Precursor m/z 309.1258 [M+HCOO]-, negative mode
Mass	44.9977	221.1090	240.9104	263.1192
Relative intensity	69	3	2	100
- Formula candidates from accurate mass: C14H17FN2O2 (+0.7 ppm), C15H21O2P (-1.2 ppm), C16H21ClO (-1.9 ppm), C11H18F2N2O3 (-3.6 ppm), C9H18ClFN6 (+4.0 ppm); 6 CHNOPSFCl formulas within 5 ppm
- Give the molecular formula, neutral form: C14H17FN2O2
- What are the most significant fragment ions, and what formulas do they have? 263.1192 C14H16FN2O2-
- What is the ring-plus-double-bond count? 7
- SMILES: CC(=O)N1CCC(NC(=O)c2ccc(F)cc2)CC1
- Which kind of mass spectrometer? Orbitrap ID-X
- Energy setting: NCE 15%
